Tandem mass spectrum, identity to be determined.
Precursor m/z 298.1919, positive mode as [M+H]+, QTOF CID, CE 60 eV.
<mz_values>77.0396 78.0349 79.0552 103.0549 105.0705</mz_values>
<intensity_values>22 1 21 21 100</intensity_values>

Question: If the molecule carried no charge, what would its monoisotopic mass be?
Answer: 297.1841
Question: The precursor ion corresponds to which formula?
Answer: C18H24N3O+
Question: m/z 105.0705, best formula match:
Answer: C8H9+
Question: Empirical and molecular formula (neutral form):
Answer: C18H23N3O
Question: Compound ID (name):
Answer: 2-[methyl(2-phenylethyl)amino]-N-[2-(pyridin-2-yl)ethyl]acetamide
Question: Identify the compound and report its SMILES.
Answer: C(CN(C)CC(=O)NCCc1ccccn1)c1ccccc1
